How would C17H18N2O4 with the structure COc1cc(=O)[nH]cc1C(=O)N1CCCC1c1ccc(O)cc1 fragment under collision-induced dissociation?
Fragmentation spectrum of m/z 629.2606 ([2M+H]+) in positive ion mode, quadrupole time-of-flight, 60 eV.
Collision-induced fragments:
strong (>30%): 152.0348 [C7H6NO3+]
medium (5-30%): 147.0811 [C10H11O+] 162.0929 [C10H12NO+] 164.1078 [C10H14NO+] 315.1350 [C17H19N2O4+]
weak (<5%): 154.0502 [C7H8NO3+]
